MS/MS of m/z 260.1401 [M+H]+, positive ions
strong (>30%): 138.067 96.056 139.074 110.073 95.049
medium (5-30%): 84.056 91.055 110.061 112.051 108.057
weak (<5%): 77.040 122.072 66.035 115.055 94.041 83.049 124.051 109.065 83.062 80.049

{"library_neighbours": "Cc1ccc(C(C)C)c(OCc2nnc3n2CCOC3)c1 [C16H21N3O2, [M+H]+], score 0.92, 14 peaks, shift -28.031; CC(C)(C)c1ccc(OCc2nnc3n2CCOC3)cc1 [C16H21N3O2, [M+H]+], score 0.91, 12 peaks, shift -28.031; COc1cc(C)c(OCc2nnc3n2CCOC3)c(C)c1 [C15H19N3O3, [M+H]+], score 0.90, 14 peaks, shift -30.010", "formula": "C14H17N3O2", "precursor_ion": "C14H18N3O2+", "diagnostic_ions": "91.055 = benzyl/tropylium; 77.040 = phenyl", "rdbe": "8", "smiles": "C(C)c1ccccc1OCc1nnc2n1CCOC2", "instrument": "Bruker timsTOF Pro 2", "collision_energy": "60 eV", "ccs": "162.2"}
